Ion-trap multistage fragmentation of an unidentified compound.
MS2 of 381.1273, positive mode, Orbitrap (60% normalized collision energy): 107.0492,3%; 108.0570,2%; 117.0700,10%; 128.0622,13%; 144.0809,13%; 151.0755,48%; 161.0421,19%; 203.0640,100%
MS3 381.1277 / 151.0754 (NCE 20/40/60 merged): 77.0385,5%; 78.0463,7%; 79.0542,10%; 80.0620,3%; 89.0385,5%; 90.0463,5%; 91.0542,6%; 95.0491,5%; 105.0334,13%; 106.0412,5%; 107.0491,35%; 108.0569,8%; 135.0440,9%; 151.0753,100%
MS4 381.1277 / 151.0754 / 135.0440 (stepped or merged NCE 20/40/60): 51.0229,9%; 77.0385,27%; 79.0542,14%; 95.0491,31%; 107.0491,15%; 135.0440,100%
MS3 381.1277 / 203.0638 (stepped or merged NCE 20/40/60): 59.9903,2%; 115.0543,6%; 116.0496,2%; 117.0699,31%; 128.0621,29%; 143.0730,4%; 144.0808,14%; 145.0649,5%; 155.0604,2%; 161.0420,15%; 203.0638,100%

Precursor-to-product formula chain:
C21H21N2O3S+, minus C12H10N2OS gives C9H11O2+, minus CH4 gives C8H7O2+
C21H21N2O3S+, minus C10H10O3 gives C11H11N2S+
1. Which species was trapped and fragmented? [M+H]+
2. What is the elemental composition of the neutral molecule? C21H20N2O3S
3. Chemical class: Organoheterocyclic compounds > Naphthothiazoles
4. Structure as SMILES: COc1ccc(CC(=O)Nc2nc3c(s2)CCc2ccccc2-3)cc1OC
